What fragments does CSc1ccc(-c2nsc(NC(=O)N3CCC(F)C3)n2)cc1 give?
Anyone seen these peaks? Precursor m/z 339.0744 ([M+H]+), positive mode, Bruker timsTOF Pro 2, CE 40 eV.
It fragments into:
mz	73.0446	78.0338	90.0720	96.0445	116.0508	149.0297	166.9878	182.0100	190.0446	207.0082	250.0116	252.0086
RelativeIntensity	89	34	148	153	629	369	57	373	47	36	999	127
annotation	C4H6F+	C5H4N+	C4H9FN+	C5H6NO+	C5H7FNO+	-	-	-	-	-	C10H8N3OS2+	-
Ion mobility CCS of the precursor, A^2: 180.6
